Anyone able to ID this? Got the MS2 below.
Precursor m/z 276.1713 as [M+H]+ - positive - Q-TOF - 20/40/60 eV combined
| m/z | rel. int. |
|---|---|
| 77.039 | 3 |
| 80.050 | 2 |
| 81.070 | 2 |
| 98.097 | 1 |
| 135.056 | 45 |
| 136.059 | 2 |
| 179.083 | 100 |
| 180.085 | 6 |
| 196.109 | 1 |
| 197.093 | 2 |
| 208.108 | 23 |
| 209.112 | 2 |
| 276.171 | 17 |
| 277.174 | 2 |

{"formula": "C15H21N3O2", "smiles": "CC1Cc2c(C(=O)N3CCC=C(C)C3)n[nH]c2C(C)O1", "name": "rac-1-[(5R,7S)-5,7-dimethyl-1H,4H,5H,7H-pyrano[3,4-c]pyrazole-3-carbonyl]-5-methyl-1,2,3,6-tetrahydropyridine"}
